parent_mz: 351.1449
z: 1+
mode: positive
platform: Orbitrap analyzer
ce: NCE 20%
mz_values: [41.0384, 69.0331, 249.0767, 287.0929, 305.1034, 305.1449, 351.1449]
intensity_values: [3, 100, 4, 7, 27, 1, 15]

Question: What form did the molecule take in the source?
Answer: [M+H]+
Question: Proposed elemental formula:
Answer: C19H18N4O3
Question: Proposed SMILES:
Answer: C=C(C)C(=O)Nc1cccc(-c2ncnc3[nH]cc(C(=O)OCC)c23)c1
Question: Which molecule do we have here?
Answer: JAK3-IN-6
